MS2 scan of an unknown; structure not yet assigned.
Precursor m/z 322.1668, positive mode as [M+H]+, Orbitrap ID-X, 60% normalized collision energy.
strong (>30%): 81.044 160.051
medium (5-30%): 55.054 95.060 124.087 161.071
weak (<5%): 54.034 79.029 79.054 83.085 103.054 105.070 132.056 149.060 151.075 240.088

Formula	C18H19N5O
Name	N-(1-cyclohexyl-1H-1,3-benzodiazol-2-yl)pyrimidine-4-carboxamide
Smiles	O=C(Nc1nc2ccccc2n1C1CCCCC1)c1ccncn1
